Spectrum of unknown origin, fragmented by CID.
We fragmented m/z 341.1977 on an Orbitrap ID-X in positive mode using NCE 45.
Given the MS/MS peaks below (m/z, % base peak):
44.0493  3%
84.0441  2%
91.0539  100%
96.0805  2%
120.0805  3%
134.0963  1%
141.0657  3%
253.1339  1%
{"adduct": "[M+H]+", "neutral_mass": "340.1899", "precursor_ion": "C19H25N4O2+", "fragments": "120.0805 C8H10N+; 91.0539 C7H7+; 44.0493 C2H6N+", "diagnostic_ions": "91.0539 = benzyl/tropylium", "formula": "C19H24N4O2", "rdbe": "10", "groups": "tertiary amine, benzene ring, pyrrolidine, pyrimidine", "smiles": "C12CN(Cc3ccccc3)CC1CN(c1cc(=O)n(C)c(=O)n1C)C2"}
